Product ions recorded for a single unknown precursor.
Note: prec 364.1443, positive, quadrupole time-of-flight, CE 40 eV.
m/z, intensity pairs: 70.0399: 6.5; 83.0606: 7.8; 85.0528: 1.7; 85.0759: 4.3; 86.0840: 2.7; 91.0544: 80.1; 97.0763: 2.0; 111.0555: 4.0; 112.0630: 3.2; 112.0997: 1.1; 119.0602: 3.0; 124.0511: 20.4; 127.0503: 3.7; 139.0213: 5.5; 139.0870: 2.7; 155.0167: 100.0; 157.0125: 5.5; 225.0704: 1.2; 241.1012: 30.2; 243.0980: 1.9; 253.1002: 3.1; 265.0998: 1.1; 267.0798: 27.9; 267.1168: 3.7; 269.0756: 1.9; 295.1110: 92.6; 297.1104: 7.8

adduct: [M+H]+
formula: C16H21N5O3S
smiles: Cc1ccc(S(=O)(=O)N2CCN(C(=O)CCn3cncn3)CC2)cc1
